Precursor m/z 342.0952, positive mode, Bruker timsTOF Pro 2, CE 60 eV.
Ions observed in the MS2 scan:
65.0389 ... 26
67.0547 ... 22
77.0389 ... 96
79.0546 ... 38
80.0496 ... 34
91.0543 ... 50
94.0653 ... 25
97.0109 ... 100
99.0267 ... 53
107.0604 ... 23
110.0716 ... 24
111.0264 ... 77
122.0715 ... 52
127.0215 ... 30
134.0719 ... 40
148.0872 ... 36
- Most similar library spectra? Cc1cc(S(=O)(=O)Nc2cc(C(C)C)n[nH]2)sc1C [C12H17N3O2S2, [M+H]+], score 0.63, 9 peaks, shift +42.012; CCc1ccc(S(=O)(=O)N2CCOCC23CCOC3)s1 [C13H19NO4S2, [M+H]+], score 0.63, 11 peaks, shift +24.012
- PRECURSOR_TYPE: [M+H]+
- Formulas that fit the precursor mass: C8H16ClF4N5O3 (+0.4 ppm), C8H17Cl2N9O2 (-0.9 ppm), C16H14F3NO4 (+1.3 ppm), C10H16FN3O9 (+2.5 ppm), C14H19N3O3S2 (+3.3 ppm); 81 CHNOPSFCl formulas within 10 ppm
- Identify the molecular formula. C14H19N3O3S2
- Exercise: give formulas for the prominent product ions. 134.0719 C7H8N3+, 122.0715 C6H8N3+, 111.0264 C6H7S+, 99.0267 C5H7S+, 97.0109 C5H5S+
- Single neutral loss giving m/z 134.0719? C7H12O3S2
- Connectivity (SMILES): Cc1cc(S(=O)(=O)Nc2cc(C3CCOCC3)[nH]n2)sc1C
